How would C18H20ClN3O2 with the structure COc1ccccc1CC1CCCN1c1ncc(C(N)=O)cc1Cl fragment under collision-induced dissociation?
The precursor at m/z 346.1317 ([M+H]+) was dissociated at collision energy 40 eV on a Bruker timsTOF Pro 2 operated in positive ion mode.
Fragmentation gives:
(91.054 39)
(93.070 7)
(121.065 54)
(147.081 6)
(155.002 5)
(160.089 4)
(167.001 7)
(172.028 4)
(175.112 5)
(184.028 100)
CCS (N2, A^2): 177.7
